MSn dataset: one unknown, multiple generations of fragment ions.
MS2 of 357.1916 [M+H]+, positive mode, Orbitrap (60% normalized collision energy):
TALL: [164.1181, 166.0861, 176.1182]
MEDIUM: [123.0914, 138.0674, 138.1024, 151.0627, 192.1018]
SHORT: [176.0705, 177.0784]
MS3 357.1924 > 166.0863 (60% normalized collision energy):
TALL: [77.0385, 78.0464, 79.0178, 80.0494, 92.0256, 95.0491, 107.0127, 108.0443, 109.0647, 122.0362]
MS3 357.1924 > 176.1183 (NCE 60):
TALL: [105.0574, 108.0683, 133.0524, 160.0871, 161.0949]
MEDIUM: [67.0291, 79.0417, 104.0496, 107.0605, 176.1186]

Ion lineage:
C19H25N4O3+ -(C10H13N3O)-> C9H12NO2+
C19H25N4O3+ -(C9H11NO3)-> C10H14N3+
Formula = C19H24N4O3
Smiles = COc1cc(OC)cc(N2CCC(N(C)c3nc(C)cc(C)n3)C2=O)c1
Name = 1-(3,5-dimethoxyphenyl)-3-[(4,6-dimethylpyrimidin-2-yl)(methyl)amino]pyrrolidin-2-one
